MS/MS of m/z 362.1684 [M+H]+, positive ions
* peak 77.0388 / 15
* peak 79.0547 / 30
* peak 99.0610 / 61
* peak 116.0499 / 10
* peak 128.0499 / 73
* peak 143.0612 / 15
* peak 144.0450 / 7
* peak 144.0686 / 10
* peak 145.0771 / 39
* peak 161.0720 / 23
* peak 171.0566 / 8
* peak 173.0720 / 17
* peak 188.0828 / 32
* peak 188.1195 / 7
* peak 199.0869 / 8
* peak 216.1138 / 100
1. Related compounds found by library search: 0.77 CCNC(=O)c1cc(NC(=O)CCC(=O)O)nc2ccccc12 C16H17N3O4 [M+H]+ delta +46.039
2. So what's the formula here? C19H21F2N3O2
3. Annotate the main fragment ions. 144.0686 C9H8N2+; 128.0499 C9H6N+; 99.0610 C6H8F+; 79.0547 C6H7+; 77.0388 C6H5+
4. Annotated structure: CCNC(=O)c1cc(NC(=O)C2CCC(F)(F)CC2)nc2ccccc12
5. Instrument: Bruker timsTOF Pro 2
6. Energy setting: 60 eV
7. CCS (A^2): 193.1
